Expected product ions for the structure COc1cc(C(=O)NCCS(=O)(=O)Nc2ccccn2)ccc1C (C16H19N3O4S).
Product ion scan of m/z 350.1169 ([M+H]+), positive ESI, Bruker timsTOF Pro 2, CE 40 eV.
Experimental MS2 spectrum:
# Large (over 30%)
149.0604; 192.1027
# Medium (5 to 30%)
91.0553; 95.0615; 121.0656
# Small (up to 5%)
77.0395; 177.0798
